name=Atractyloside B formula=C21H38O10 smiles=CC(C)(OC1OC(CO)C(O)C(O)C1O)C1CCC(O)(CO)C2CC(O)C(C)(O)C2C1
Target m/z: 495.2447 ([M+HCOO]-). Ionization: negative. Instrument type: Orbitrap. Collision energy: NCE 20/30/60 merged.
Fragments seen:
strong (>30%): 44.9978 59.0135 161.0451 449.2375 495.2431
medium (5-30%): 71.0135 89.0241 101.0241
